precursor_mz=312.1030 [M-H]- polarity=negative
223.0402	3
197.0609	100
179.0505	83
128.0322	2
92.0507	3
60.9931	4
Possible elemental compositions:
C21H15NO2 (0.0 ppm), C15H21Cl2N3 (-3.1 ppm), C11H24NO5PS (-3.2 ppm), C11H21FNO6P (+3.9 ppm), C10H18ClF2N5O2 (-4.6 ppm); 25 CHNOPSFCl formulas within 5 ppm
Molecular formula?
C21H15NO2
Can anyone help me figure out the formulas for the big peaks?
179.0505 C13H7O-, 92.0507 C6H6N-
Tentative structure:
Cc1ccc(NC(=O)c2cccc3c2-c2ccccc2C3=O)cc1
Which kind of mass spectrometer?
Orbitrap ID-X
Collision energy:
NCE 60%
